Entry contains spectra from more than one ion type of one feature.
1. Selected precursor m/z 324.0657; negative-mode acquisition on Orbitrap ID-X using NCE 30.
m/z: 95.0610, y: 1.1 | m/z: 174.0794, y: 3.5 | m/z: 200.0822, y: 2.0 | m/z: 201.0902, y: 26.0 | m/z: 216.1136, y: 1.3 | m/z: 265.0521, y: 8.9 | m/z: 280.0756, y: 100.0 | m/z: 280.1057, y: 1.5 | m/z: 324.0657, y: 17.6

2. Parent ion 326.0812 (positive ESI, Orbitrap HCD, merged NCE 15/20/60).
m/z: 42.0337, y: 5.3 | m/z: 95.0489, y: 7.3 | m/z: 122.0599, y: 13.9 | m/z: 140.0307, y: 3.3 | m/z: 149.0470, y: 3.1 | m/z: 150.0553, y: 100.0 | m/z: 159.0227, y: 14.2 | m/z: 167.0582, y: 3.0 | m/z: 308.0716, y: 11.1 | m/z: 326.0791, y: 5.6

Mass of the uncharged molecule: 325.0730 from 324.0657 as [M-H]-; 325.0739 from 326.0812 as [M+H]+.
{"formula": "C13H15N3O5S", "fragments": "from the [M-H]- precursor, 280.0756 C12H14N3O3S-", "smiles": "c1cc(C(=O)O)c(NS(=O)(=O)c2cn(C)nc2C)cc1OC"}
